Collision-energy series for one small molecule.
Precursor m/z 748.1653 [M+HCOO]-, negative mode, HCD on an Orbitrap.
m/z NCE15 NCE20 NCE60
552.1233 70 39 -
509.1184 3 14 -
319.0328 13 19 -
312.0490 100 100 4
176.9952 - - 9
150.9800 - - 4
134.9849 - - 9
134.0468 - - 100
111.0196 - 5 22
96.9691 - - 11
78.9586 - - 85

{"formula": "C25H34N7O13PS", "name": "Inarigivir soproxil", "smiles": "COC1C(OP(=O)(OCC2OC(n3cnc4c(N)ncnc43)CC2O)SCOC(=O)OC(C)C)C(CO)OC1n1ccc(=O)[nH]c1=O"}
